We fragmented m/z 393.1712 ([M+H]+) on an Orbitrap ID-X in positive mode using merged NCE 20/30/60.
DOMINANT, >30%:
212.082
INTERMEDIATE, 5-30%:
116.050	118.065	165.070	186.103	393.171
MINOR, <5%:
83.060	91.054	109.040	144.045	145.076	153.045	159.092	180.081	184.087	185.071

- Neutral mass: 392.1637
- Proposed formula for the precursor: C25H21N4O+
- Fragment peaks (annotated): 212.082 C12H10N3O+; 186.103 C11H12N3+; 165.070 C13H9+; 116.050 C8H6N+
- What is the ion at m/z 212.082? C12H10N3O+
- Neutral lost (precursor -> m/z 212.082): C13H11N
- Signature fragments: 91.054 = benzyl/tropylium
- Which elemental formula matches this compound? C25H20N4O
- Unsaturation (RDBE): 18
- Chemical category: Benzenoids / Fluorenes
- Detected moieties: urea; benzene ring; pyrimidine
- SMILES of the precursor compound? Cc1ncc(NC(=O)NC2c3ccccc3-c3ccccc32)c(-c2ccccc2)n1
- Name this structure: TrkA-IN-1
